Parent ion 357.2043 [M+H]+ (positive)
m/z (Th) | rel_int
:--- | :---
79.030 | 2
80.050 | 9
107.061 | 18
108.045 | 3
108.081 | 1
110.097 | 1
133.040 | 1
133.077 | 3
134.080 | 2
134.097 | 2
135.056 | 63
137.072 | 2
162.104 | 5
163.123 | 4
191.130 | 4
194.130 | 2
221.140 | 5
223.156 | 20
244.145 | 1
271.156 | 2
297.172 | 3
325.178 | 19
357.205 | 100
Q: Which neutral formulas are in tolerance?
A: C12H30Cl2N8 (-0.1 ppm), C18H24N6O2 (+2.7 ppm), C19H29FO5 (-8.1 ppm); 47 CHNOPSFCl formulas within 10 ppm
Q: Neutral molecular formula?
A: C18H24N6O2
Q: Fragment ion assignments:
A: 325.178 C17H21N6O+; 223.156 C11H19N4O+; 221.140 C11H17N4O+; 191.130 C10H15N4+; 162.104 C9H12N3+; 135.056 C7H7N2O+; 107.061 C6H7N2+; 80.050 C5H6N+
Q: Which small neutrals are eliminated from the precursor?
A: CH4O (methanol) to 325.178
Q: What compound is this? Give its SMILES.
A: CCc1ncncc1C(=O)N1CC(c2nc(COC)n[nH]2)C(C2CC2)C1
Q: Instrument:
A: Bruker timsTOF Pro 2
Q: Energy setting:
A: stepped 20/40/60 eV
Q: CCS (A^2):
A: 184.3
